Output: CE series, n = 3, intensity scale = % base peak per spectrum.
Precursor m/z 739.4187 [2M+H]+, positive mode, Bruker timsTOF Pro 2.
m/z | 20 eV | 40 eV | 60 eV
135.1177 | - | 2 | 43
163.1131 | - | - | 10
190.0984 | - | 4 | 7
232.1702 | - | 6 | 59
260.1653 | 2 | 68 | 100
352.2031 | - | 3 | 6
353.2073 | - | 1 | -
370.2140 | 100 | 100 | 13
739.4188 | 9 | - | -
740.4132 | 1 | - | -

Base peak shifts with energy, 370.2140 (C21H28N3O3+) first, then 260.1653 (C16H22NO2+) at the top of the ramp.
FORMULA	C21H27N3O3
SMILES	O=C(Nc1cnccc1O)C1CCCN1C(=O)C12CC3CC(CC(C3)C1)C2
NAME	1-(adamantane-1-carbonyl)-N-(4-hydroxypyridin-3-yl)pyrrolidine-2-carboxamide
